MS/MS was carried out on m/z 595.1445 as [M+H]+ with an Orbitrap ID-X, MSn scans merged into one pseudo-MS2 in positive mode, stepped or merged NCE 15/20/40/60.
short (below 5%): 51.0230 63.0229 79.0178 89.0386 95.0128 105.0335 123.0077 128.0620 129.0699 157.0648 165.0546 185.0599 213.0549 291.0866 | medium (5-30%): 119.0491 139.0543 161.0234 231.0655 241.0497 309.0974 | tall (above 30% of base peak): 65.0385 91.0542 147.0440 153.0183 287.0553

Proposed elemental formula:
C30H26O13
Write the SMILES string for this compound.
O=C(C=Cc1ccc(O)cc1)OCC1OC(Oc2ccc3c(=O)cc(-c4ccc(O)c(O)c4)oc3c2O)C(O)C(O)C1O
